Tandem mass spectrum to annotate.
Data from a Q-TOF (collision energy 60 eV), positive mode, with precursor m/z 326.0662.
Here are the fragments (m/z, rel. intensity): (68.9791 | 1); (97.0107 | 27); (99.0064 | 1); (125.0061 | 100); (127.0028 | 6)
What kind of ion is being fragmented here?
[M+H]+
Give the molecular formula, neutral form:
C15H13F2NO3S
Tentative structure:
COC(=O)C(NC(=O)c1sccc1C)c1cc(F)ccc1F
Annotated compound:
methyl 2-(2,5-difluorophenyl)-2-[(3-methylthiophen-2-yl)formamido]acetate
